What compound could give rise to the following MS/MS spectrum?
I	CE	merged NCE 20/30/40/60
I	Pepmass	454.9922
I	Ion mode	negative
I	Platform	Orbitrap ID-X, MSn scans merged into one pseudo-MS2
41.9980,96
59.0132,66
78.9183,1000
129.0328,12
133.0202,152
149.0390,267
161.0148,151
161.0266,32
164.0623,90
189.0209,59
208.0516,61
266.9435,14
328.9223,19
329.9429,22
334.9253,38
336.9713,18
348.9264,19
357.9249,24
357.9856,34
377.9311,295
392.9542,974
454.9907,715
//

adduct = [M-H]-
neutral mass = 456.0000
precursor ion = C17H14BrClFN4O3-
fragments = 392.9542 C15H8BrClFN4O-; 78.9183 Br-; 41.9980 CNO-
diagnostic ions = 78.9183 = bromide, 41.9980 = cyanate
formula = C17H15BrClFN4O3
rdbe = 11
class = Benzimidazoles
groups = amide; alcohol; aniline nitrogen; benzene ring; imidazole; aryl fluoride; aryl chloride
smiles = Cn1cnc2c(F)c(Nc3ccc(Br)cc3Cl)c(C(=O)NOCCO)cc21
name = Selumetinib
